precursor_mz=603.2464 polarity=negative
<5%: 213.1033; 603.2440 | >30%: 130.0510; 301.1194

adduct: [2M-H]-
formula: C16H18N2O4
fragments: 301.1194 C16H17N2O4-; 130.0510 C5H8NO3-
smiles: Cc1ccc2c(CC(=O)N3CCOC(C(=O)O)C3)c[nH]c2c1
instrument: Bruker timsTOF Pro 2
collision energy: 20/40/60 eV combined
ccs: 230.1
